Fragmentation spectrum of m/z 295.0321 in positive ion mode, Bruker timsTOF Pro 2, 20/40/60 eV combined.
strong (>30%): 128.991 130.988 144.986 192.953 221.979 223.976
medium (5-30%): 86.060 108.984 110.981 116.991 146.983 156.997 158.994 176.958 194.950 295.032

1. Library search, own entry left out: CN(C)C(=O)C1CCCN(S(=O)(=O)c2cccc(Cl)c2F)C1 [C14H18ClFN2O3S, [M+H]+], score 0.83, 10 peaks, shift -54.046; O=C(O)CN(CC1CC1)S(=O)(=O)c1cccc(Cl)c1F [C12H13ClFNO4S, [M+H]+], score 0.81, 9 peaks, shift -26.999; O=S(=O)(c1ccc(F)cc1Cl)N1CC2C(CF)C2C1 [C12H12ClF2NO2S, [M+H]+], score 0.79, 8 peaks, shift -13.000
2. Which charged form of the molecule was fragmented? [M+H]+
3. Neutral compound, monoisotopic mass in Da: 294.0241
4. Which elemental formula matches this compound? C10H12ClFN2O3S
5. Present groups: amide; sulfonamide; benzene ring; aryl fluoride; aryl chloride
6. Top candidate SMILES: C(CNS(=O)(=O)c1ccc(F)cc1Cl)C(=O)NC
7. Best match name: 3-(2-chloro-4-fluorobenzenesulfonamido)-N-methylpropanamide
